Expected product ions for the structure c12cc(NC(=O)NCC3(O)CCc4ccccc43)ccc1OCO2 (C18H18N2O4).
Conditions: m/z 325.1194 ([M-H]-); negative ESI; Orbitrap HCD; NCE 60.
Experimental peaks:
ion 41.9980: 100 (CNO-)
ion 65.9979: 7 (C3NO-)
ion 90.0342: 2 (C6H4N-)
ion 93.0339: 3 (C6H5O-)
ion 95.0132: 12 (C5H3O2-)
ion 107.0370: 5 (C6H5NO-)
ion 108.0448: 10 (C6H6NO-)
ion 134.0240: 6 (C7H4NO2-)
ion 136.0396: 12 (C7H6NO2-)
ion 152.0346: 2 (C7H6NO3-)
